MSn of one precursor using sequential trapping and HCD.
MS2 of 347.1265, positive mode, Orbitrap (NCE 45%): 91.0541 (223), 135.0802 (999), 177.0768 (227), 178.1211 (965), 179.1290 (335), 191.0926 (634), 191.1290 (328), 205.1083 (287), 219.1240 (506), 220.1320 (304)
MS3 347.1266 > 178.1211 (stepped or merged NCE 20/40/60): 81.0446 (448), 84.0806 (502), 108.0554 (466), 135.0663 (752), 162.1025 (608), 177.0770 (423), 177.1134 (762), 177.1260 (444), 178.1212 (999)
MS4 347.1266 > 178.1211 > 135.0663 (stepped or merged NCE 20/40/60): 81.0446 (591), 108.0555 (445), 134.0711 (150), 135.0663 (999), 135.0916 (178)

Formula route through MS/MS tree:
C17H20ClN4O2+ -(C8H6ClO2)-> C9H14N4+ -(C3H7)-> C6H7N4+
Question: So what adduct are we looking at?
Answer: [M+H]+
Question: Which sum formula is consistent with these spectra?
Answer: C17H19ClN4O2
Question: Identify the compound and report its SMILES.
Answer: O=C(COc1ccc(Cl)cc1)Nc1cc(N2CCCCC2)ncn1
